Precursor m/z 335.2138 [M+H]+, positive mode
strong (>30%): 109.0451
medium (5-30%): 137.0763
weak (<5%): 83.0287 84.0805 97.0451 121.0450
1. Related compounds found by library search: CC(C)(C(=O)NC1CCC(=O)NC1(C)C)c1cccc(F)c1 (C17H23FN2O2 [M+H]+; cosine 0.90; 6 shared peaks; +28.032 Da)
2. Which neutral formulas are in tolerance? C16H28F2N2O3 (-0.8 ppm), C20H31O2P (+1.1 ppm), C19H27FN2O2 (+2.6 ppm), C12H24F2N8O (+7.2 ppm); 22 CHNOPSFCl formulas within 10 ppm
3. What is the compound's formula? C19H27FN2O2
4. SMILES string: CC1CN(C(=O)C(C)(C)c2ccc(F)cc2)CC1N1CCOCC1
5. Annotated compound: 2-(4-fluorophenyl)-2-methyl-1-[3-methyl-4-(morpholin-4-yl)pyrrolidin-1-yl]propan-1-one
6. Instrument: Bruker timsTOF Pro 2
7. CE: 60 eV
8. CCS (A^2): 175.1
